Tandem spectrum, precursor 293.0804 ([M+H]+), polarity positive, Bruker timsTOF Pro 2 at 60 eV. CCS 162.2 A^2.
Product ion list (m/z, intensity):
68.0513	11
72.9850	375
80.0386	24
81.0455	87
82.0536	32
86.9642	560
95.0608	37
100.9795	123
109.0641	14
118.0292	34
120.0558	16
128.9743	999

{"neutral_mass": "292.0727", "precursor_ion": "C13H14ClN4O2+", "fragments": "128.9743 C5H2ClO2+, 118.0292 C7H4NO+, 100.9795 C4H2ClO+, 95.0608 C5H7N2+, 82.0536 C4H6N2+, 81.0455 C4H5N2+, 72.9850 C3H2Cl+", "formula": "C13H13ClN4O2", "rdbe": "9", "groups": "amide; aniline nitrogen; piperazine; furan; aryl chloride", "smiles": "O=C(c1ccoc1Cl)N1CCN(c2cnccn2)CC1", "name": "2-[4-(2-chlorofuran-3-carbonyl)piperazin-1-yl]pyrazine"}
